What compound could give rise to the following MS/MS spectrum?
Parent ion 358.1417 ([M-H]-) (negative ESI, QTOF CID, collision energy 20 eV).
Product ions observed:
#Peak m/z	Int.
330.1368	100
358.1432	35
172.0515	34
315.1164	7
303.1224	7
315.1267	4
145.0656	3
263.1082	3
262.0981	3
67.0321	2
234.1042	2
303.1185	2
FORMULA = C19H17N7O
SMILES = Cc1ccc(NC(=O)c2cccc(Cn3ccnc3)c2)cc1-n1cnnn1
